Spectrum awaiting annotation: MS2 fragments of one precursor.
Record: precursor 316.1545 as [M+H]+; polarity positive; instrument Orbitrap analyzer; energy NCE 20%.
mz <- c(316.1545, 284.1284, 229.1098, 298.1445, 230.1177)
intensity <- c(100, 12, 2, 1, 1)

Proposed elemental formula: C18H21NO4
What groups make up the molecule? alcohol, methoxy, tertiary amine, benzene ring, pyrrolidine
Any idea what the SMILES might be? COC1=CC23CCCN2CCc2cc4c(cc2C3C1O)OCO4
Compound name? Cephalotaxine
